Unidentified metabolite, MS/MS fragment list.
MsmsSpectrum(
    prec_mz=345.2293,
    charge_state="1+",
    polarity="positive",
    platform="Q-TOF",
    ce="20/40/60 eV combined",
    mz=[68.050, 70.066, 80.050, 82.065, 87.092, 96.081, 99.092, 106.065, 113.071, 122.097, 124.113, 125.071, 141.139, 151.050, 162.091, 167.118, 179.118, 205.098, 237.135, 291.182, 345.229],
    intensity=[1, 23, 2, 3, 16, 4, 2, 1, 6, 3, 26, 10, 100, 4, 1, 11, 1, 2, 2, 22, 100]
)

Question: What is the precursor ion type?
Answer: [M+H]+
Question: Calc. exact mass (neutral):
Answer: 344.2212
Question: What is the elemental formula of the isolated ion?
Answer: C19H29N4O2+
Question: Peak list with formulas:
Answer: 291.182 C15H23N4O2+, 167.118 C9H15N2O+, 141.139 C8H17N2+, 125.071 C6H9N2O+, 124.113 C8H14N+, 113.071 C5H9N2O+, 87.092 C4H11N2+, 70.066 C4H8N+
Question: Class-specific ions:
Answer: 70.066 = pyrrolinium (proline/pyrrolidine immonium)
Question: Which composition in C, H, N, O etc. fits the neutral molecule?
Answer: C19H28N4O2
Question: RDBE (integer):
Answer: 8
Question: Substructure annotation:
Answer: tertiary amine, urea, pyridine, pyrrolidine
Question: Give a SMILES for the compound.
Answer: O=C(NCc1ccnc(OCC2CC2)c1)NC1CCN(CC2CC2)C1
